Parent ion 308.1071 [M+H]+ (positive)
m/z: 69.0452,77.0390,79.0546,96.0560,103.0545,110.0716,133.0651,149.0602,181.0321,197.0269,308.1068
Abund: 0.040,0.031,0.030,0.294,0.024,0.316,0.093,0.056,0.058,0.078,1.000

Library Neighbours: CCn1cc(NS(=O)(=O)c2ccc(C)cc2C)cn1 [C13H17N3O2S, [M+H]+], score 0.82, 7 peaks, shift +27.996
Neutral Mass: 307.0991
Candidate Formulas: C12H11F2N7O (+1.7 ppm), C14H17N3O3S (+2.5 ppm), C13H22ClNO3S (-3.5 ppm), C11H21ClF3NOS (+4.5 ppm); 45 CHNOPSFCl formulas within 10 ppm
Formula: C14H17N3O3S
Fragments: 133.0651 C9H9O+; 110.0716 C5H8N3+; 96.0560 C4H6N3+
Smiles: CCn1cc(NS(=O)(=O)c2ccc3c(c2)CC(C)O3)cn1
Name: N-(1-ethyl-1H-pyrazol-4-yl)-2-methyl-2,3-dihydro-1-benzofuran-5-sulfonamide
Instrument: Bruker timsTOF Pro 2
Collision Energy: stepped 20/40/60 eV
Ccs: 178.8
